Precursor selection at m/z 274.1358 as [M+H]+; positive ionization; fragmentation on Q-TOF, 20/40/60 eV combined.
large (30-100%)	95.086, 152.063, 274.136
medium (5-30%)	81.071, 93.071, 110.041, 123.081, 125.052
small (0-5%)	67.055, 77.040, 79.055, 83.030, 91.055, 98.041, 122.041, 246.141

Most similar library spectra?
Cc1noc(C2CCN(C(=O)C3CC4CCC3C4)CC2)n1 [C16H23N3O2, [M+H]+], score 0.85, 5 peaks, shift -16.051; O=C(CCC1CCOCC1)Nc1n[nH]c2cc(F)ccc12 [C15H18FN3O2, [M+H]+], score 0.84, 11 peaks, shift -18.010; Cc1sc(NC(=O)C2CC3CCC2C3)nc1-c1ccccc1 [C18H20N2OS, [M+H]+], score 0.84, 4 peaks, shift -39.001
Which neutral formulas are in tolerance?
C17H20ClN (+0.4 ppm), C15H16FN3O (+2.9 ppm), C13H21FNO2P (-3.2 ppm), C10H22F2NO3P (-7.4 ppm), C10H19N5O2S (+9.4 ppm); 16 CHNOPSFCl formulas within 10 ppm
Composition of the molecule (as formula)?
C15H16FN3O
Which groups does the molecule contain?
amide, benzene ring, pyrazole, aryl fluoride
Identify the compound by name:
2,2-dicyclopropyl-N-(6-fluoro-1H-indazol-3-yl)acetamide
Suggested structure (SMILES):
O=C(Nc1n[nH]c2cc(F)ccc12)C(C1CC1)C1CC1
